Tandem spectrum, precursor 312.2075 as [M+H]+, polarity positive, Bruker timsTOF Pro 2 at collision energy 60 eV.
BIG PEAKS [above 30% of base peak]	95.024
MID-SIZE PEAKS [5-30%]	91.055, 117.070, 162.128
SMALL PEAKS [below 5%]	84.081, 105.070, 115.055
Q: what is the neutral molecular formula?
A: C19H25N3O
Q: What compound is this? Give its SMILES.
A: CC(C)(C)n1cc(C(=O)N2CCC(c3ccccc3)CC2)cn1
Q: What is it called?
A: 1-(1-tert-butyl-1H-pyrazole-4-carbonyl)-4-phenylpiperidine
